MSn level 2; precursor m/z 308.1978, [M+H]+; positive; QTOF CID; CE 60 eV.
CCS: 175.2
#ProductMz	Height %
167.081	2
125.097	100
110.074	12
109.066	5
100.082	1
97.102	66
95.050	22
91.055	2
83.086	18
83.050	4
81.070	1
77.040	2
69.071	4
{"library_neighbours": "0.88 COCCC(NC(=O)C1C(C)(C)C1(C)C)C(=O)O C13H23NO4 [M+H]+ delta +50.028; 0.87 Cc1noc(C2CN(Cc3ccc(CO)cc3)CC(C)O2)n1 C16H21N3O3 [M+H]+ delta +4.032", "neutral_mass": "307.1896", "formula": "C16H25N3O3", "fragments": "125.097 C8H13O+; 109.066 C7H9O+; 97.102 C7H13+; 95.050 C6H7O+; 83.086 C6H11+", "smiles": "Cc1noc(C2OCCC2CNC(=O)C2C(C)(C)C2(C)C)n1"}
